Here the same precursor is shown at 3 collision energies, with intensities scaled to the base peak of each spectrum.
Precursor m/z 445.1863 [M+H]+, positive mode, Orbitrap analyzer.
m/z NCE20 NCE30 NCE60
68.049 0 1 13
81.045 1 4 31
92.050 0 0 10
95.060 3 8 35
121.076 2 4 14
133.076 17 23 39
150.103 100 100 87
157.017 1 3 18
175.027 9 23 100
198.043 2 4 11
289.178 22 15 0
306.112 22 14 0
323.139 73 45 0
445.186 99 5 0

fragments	323.139 C14H20ClN6O+, 306.112 C14H17ClN5O+, 289.178 C14H21N6O+, 198.043 C8H9ClN3O+, 157.017 C6H6ClN2O+, 150.103 C8H12N3+, 133.076 C8H9N2+, 121.076 C7H9N2+
formula	C20H25ClN8O2
smiles	CCc1n[nH]c(C(=O)N2CC(NC(=O)CCc3cn[nH]c3)C(c3cnn(C)c3)C2)c1Cl
